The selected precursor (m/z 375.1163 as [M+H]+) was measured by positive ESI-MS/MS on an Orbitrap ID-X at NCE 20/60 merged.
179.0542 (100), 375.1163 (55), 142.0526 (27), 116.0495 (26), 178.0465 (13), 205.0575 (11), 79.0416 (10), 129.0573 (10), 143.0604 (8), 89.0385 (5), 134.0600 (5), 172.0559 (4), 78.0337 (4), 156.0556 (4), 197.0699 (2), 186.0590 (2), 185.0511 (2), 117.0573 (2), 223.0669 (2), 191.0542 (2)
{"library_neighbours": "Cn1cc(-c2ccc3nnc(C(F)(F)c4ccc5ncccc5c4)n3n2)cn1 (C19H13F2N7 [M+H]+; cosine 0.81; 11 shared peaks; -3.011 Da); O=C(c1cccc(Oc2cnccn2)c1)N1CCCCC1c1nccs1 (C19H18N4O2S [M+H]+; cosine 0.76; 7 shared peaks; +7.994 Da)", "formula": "C20H12F2N6", "smiles": "FC(F)(c1ccc2ncccc2c1)c1nnc2ccc(-c3ccncc3)nn12"}
